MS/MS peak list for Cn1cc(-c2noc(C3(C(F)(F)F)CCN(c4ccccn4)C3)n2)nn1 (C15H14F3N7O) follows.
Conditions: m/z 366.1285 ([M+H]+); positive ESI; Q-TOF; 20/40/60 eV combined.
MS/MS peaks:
78.034,13 <C5H4N+>; 107.061,19 <C6H7N2+>; 109.026,14 <C4H4F3+>; 137.021,29; 195.073,20 <C10H9F2N2+>; 215.080,36 <C10H10F3N2+>; 243.075,37; 366.129,100 <C15H15F3N7O+>
Collision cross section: 172.5
